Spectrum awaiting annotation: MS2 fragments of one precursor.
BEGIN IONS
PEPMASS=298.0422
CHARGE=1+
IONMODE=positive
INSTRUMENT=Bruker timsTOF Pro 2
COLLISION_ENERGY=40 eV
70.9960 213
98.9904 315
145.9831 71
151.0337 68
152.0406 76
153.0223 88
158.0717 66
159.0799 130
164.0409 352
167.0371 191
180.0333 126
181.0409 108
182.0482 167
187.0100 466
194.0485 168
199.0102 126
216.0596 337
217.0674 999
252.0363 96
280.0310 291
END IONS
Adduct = [M+H]+
Neutral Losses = H2O (water) to 280.0310
Formula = C12H12ClN3O2S
Name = 2-[2-(4-chloro-1,5-dimethyl-1H-pyrazol-3-yl)ethenyl]-5-methyl-1,3-thiazole-4-carboxylic acid
Smiles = Cc1sc(C=Cc2nn(C)c(C)c2Cl)nc1C(=O)O
